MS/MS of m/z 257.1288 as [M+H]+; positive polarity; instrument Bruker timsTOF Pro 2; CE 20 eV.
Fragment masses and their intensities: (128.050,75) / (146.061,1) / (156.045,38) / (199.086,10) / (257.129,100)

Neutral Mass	256.1212
Precursor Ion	C15H17N2O2+
Fragments	199.086 C12H11N2O+; 156.045 C10H6NO+; 128.050 C9H6N+
Formula	C15H16N2O2
Rdbe	9
Groups	amide; benzene ring; pyridine; morpholine
Smiles	C(=O)(c1nccc2ccccc12)N1CCOCC1C
